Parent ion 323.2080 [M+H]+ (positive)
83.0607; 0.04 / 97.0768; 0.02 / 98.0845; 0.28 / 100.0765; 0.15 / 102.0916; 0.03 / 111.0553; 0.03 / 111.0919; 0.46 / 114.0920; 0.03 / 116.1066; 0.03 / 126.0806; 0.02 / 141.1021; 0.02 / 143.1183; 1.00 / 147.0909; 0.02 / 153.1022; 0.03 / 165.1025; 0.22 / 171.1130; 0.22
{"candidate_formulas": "C16H26N4O3 (+0.7 ppm), C13H27FN4O4 (-2.8 ppm), C15H30O7 (+4.9 ppm), C12H22N10O (+9.1 ppm), C13H30N4O3S (-9.7 ppm); 18 CHNOPSFCl formulas within 10 ppm", "formula": "C16H26N4O3", "smiles": "COCCN1CCN(CC2CCOC2c2nccn2C)CC1=O", "instrument": "Bruker timsTOF Pro 2", "collision_energy": "40 eV", "ccs": "173.7"}
